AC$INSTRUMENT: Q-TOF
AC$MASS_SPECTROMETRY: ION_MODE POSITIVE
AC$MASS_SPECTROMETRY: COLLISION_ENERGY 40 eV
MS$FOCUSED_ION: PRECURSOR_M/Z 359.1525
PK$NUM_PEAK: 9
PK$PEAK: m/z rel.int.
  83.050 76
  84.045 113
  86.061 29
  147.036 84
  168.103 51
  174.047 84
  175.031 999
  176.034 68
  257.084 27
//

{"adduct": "[M+H]+", "neutral_mass": "358.1441", "formula": "C18H19FN4O3", "groups": "amide, lactam, benzene ring, aryl fluoride", "smiles": "O=C(NC1CCN(C2CCOCC2)C1=O)c1cc2nccnc2cc1F"}
